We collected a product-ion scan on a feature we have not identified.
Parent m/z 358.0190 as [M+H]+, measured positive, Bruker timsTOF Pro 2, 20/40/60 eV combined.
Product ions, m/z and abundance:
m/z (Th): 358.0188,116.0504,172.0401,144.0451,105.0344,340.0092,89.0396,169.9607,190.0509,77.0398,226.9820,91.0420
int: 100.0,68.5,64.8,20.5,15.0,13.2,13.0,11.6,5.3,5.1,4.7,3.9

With [M+H]+ as the ion type, we get M = 358.0190 - 1.0073 = 357.0117.
Elemental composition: C16H12BrN3O2, +1.2 ppm, RDBE 12.
Major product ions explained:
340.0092 C16H11BrN3O+, loss of water (H2O)
172.0401 C10H6NO2+, loss of C6H7BrN2
169.9607 C6H5BrN+, loss of C10H8N2O2
144.0451 C9H6NO+, loss of C7H7BrN2O
116.0504 C8H6N+, loss of C8H7BrN2O2
91.0420 C6H5N+, loss of C10H8BrN2O2
77.0398 C6H5+, loss of C10H8BrN3O2; phenyl
Best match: Cc1cnc(NC(=O)c2coc(-c3ccccc3)n2)c(Br)c1 [C16H12BrN3O2]
